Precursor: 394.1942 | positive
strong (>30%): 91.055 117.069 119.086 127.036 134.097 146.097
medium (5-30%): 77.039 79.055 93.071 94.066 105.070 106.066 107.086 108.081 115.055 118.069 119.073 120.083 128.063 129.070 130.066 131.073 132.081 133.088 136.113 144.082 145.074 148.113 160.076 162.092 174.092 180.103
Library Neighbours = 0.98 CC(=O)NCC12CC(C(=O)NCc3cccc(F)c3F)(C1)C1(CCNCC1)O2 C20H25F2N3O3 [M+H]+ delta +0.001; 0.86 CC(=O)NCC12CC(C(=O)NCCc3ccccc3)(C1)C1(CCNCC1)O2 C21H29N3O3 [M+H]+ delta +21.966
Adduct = [M+H]+
Neutral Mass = 393.1864
Formula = C20H25F2N3O3
Fragments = 132.081 C9H10N+; 131.073 C9H9N+; 127.036 C7H5F2+; 108.081 C7H10N+; 91.055 C7H7+
Diagnostic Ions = 91.055 = benzyl/tropylium, 77.039 = phenyl
Rdbe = 9
Smiles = C(NC(=O)C12CC(CNC(C)=O)(C1)OC21CCNCC1)c1cc(F)cc(F)c1
Instrument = Bruker timsTOF Pro 2
Collision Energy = 60 eV
Ccs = 196.1
